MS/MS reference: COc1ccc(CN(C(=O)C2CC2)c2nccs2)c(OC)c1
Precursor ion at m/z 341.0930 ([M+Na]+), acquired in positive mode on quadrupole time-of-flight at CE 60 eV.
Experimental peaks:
short [<5%]: m/z 65.0388
medium [5-30%]: m/z 77.0391 [C6H5+], 78.0462 [C6H6+], 106.0418 [C7H6O+], 151.0760 [C9H11O2+]
tall [>30%]: m/z 91.0548 [C7H7+], 121.0658 [C8H9O+]
Ion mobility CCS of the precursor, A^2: 180.3
